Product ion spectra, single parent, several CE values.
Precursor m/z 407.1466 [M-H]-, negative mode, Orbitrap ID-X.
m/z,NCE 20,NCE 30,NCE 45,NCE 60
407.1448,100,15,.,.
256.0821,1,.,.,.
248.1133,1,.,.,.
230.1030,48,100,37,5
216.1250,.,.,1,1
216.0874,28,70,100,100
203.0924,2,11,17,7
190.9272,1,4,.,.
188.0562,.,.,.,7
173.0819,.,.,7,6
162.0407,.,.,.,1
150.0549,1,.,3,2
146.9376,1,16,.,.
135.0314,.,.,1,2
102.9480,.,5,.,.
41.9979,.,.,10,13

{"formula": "C20H20N6O4", "smiles": "COC(=O)c1ccc(NC(=O)Cn2cnc3nc(N4CCCC4)ncc3c2=O)cc1"}
